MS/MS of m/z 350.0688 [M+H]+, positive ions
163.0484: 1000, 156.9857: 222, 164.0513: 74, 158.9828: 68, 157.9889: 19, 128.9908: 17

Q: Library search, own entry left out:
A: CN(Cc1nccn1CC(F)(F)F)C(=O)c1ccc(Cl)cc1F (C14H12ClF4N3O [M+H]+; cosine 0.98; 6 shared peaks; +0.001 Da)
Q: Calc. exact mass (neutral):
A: 349.0605
Q: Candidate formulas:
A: C14H12ClF4N3O (+2.9 ppm), C20H15NOS2 (+5.8 ppm), C15H8ClN9 (+6.9 ppm); 100 CHNOPSFCl formulas within 10 ppm
Q: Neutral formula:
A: C14H12ClF4N3O
Q: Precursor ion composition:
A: C14H13ClF4N3O+
Q: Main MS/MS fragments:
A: 156.9857 C7H3ClFO+
Q: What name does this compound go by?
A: 5-chloro-2-fluoro-N-methyl-N-{[1-(2,2,2-trifluoroethyl)-1H-imidazol-2-yl]methyl}benzamide
Q: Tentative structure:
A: CN(Cc1nccn1CC(F)(F)F)C(=O)c1cc(Cl)ccc1F
Q: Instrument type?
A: Bruker timsTOF Pro 2
Q: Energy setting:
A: 40 eV
Q: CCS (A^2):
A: 172.4
